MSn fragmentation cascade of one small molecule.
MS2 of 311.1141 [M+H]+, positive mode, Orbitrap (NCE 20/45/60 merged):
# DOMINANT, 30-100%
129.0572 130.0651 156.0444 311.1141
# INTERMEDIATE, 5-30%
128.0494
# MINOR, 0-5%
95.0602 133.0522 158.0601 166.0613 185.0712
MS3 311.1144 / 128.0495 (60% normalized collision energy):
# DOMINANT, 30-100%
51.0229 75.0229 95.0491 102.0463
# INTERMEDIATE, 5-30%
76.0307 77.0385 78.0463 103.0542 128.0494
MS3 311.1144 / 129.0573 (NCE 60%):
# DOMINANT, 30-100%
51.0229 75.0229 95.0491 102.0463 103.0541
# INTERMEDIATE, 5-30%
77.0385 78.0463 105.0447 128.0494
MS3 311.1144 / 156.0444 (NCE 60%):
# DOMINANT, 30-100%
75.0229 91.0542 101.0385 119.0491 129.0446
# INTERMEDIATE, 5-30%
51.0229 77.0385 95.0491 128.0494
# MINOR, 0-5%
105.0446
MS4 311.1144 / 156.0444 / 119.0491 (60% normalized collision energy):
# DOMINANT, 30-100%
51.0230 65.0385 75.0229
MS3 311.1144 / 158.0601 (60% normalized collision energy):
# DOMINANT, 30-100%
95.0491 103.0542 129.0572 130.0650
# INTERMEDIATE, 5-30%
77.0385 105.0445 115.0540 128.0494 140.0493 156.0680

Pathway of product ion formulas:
C16H15N4O3+, minus C7H9N3O3 gives C9H6N+
C16H15N4O3+, minus C7H8N3O3 gives C9H7N+
C16H15N4O3+, minus C6H9N3O2 gives C10H6NO+
C16H15N4O3+, minus C6H7N3O2 gives C10H8NO+
formula: C16H14N4O3
smiles: N1(C(=O)c2ccnc3ccccc23)CCN2C(=O)NC(=O)C2C1
